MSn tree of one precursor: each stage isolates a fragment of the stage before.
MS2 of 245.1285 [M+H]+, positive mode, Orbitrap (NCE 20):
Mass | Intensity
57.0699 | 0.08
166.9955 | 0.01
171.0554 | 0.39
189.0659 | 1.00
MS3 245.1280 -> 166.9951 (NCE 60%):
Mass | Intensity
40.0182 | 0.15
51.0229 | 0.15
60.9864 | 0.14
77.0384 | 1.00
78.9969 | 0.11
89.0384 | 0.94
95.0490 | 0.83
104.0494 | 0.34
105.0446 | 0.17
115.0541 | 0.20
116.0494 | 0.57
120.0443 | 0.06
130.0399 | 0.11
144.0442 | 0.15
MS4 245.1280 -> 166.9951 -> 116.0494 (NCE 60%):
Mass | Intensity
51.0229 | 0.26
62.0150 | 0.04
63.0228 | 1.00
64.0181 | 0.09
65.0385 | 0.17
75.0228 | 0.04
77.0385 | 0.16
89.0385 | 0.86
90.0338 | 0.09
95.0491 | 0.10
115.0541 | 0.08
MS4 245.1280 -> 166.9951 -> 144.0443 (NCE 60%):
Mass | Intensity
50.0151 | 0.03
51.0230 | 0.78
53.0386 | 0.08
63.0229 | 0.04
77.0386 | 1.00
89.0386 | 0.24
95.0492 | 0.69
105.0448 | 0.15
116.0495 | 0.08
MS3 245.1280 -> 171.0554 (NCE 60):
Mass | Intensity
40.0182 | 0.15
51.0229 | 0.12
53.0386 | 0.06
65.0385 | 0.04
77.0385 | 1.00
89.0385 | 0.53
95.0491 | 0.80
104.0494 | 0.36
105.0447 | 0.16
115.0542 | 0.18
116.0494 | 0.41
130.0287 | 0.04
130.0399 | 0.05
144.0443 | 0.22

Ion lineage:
C14H17N2O2+ -(C4H10O)-> C10H7N2O+
What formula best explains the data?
C14H16N2O2
Proposed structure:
CC(C)(C)n1ncc(C(=O)O)c1-c1ccccc1
Best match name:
1-tert-butyl-5-phenyl-1H-pyrazole-4-carboxylic acid
